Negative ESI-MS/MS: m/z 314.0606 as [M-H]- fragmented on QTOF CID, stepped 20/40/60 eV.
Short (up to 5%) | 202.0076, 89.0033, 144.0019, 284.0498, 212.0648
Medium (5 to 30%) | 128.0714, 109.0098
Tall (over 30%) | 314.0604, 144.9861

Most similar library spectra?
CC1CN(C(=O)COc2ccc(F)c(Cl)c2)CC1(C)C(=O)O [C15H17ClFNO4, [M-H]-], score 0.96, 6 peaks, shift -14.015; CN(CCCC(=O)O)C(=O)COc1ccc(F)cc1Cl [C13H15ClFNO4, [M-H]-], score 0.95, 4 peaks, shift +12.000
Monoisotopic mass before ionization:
315.0674
Possible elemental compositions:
C14H15ClFNO4 (+1.6 ppm), C12H17ClF3NOS (+2.3 ppm), C7H18ClN7OS2 (-7.6 ppm); 64 CHNOPSFCl formulas within 10 ppm
What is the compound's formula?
C14H15ClFNO4
Precursor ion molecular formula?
C14H14ClFNO4-
Canonical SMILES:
CC1(C(=O)O)CCN(C(=O)COc2ccc(F)cc2Cl)C1
Give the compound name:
1-[2-(2-chloro-4-fluorophenoxy)acetyl]-3-methylpyrrolidine-3-carboxylic acid
